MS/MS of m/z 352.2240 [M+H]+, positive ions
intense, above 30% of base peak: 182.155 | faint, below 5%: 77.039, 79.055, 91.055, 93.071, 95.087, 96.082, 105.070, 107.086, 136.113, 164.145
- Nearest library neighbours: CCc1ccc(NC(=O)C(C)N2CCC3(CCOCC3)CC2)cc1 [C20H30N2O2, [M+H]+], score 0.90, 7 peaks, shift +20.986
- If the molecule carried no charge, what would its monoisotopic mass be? 351.2158
- Chemical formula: C18H29N3O4
- Enter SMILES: COC1(c2nnc(CN3CCC4(CCC(O)CC4)CC3)o2)CCOC1
- Which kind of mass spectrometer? Bruker timsTOF Pro 2
- Collision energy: 60 eV
- CCS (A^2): 195.8
